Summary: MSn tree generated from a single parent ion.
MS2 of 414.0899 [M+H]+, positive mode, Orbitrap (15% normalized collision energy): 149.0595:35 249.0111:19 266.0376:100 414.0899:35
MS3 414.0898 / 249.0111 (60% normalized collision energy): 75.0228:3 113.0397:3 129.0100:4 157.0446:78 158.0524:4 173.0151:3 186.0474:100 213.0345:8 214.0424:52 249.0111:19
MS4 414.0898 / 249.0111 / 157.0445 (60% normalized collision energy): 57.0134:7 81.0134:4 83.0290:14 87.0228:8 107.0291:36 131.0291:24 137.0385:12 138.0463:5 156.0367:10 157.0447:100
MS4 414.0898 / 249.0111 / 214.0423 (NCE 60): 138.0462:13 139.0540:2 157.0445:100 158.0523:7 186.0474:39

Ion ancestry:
C22H18ClFNO4+, minus C9H11NO2 gives C13H7ClFO2+, minus C2HClO2 gives C11H6F+
C22H18ClFNO4+, minus C9H11NO2 gives C13H7ClFO2+, minus Cl gives C13H7FO2+
1. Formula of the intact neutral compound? C22H17ClFNO4
2. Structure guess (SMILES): c1(F)ccc(Oc2ccc(Cl)cc2C(=O)NC(C)c2ccc(C(=O)O)cc2)cc1
